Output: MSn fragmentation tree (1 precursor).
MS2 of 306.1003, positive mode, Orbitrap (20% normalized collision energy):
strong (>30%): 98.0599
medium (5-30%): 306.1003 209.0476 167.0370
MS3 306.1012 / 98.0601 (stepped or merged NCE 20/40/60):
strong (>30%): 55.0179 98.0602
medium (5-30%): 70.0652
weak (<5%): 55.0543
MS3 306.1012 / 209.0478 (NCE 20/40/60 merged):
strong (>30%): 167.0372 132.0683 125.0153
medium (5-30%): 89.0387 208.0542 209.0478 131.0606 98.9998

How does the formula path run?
C15H17ClN3O2+, minus C10H9ClN2O gives C5H8NO+
C15H17ClN3O2+, minus C5H7NO gives C10H10ClN2O+
{"adduct": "[M+H]+", "formula": "C15H16ClN3O2", "smiles": "O=C1CCCC(Cc2nc(Cc3cccc(Cl)c3)no2)N1"}
